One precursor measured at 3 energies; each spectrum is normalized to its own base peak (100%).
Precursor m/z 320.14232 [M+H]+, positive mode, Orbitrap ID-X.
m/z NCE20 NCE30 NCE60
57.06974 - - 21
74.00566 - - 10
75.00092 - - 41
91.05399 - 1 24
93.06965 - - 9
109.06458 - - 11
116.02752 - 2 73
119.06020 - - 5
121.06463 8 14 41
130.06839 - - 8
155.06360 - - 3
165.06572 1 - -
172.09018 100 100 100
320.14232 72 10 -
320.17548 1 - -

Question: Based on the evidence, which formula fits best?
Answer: C16H21N3O2S
Question: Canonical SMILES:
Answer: COc1ccccc1CC(=O)Nc1nnc(CC(C)(C)C)s1
Question: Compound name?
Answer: N-[5-(2,2-dimethylpropyl)-1,3,4-thiadiazol-2-yl]-2-(2-methoxyphenyl)acetamide
